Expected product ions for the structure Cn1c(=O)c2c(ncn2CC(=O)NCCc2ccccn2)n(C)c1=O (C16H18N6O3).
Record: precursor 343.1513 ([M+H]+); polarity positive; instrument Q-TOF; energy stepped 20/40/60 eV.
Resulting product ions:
strong (>30%): 343.1521 [C16H19N6O3+] 106.0654 [C7H8N+]
medium (5-30%): 221.0675 [C9H9N4O3+] 193.0727 [C8H9N4O2+] 81.0448 78.0340 [C5H4N+]
weak (<5%): 238.0939 [C9H12N5O3+] 163.0873 [C9H11N2O+] 136.0507 123.0922 [C7H11N2+] 109.0399 108.0559 94.0655 [C6H8N+]
